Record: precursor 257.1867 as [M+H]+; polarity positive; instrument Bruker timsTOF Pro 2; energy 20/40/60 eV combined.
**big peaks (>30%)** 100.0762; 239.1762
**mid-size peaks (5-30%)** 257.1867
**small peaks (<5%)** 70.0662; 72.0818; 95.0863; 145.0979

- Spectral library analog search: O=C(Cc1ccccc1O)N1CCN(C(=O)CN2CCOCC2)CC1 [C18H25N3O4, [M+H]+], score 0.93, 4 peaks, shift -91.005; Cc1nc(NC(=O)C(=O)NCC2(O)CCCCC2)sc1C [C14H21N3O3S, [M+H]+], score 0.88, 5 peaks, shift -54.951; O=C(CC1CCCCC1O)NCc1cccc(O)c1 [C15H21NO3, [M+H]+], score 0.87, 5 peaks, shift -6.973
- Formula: C13H24N2O3
- Can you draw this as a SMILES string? O=C(CN1CCOCC1)NCC1(O)CCCCC1
